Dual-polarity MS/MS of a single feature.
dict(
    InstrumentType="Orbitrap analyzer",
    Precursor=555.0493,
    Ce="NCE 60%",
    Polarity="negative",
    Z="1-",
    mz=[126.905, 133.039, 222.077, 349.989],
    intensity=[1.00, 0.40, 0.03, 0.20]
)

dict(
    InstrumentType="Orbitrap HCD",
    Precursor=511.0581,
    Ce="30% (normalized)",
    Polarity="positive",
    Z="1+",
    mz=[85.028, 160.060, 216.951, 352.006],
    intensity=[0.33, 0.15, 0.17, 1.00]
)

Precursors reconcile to 510.0511 from 555.0493 as [M+HCOO]-, 510.0508 from 511.0581 as [M+H]+.
{"formula": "C18H19IN6O4", "fragments": "from the [M+H]+ precursor, 352.006 C12H11IN5+; 216.951 C7H6I+; 160.060 C6H10NO4+; 85.028 C4H5O2+", "name": "Ib-meca", "smiles": "CNC(=O)C1OC(n2cnc3c(NCc4cccc(I)c4)ncnc32)C(O)C1O"}
